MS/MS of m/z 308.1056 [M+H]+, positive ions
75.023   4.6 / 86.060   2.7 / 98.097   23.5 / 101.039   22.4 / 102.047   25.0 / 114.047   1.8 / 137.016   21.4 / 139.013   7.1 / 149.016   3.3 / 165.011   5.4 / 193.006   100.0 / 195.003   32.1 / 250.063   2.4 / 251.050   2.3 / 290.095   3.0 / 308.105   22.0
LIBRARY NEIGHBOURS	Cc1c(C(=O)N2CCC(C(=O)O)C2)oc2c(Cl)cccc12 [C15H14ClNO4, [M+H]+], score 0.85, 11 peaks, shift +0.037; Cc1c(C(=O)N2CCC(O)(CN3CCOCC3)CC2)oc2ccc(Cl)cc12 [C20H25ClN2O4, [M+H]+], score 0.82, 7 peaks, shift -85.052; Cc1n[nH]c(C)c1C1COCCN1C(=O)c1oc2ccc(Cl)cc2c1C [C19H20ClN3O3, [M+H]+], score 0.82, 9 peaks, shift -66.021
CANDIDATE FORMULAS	C16H18ClNO3 (+2.6 ppm), C12H16F3N3OS (+5.6 ppm), C19H14FNO2 (-8.2 ppm), C15H15F2N3S (+9.3 ppm); 46 CHNOPSFCl formulas within 10 ppm
FORMULA	C16H18ClNO3
FRAGMENTS	193.006 C10H6ClO2+; 102.047 C8H6+; 98.097 C6H12N+
GROUPS	amide, benzene ring, morpholine, furan, aryl chloride
SMILES	C1C(C)OC(C)CN1C(=O)c1oc2c(Cl)cccc2c1C
INSTRUMENT	Bruker timsTOF Pro 2
COLLISION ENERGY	20/40/60 eV combined
CCS	169.9
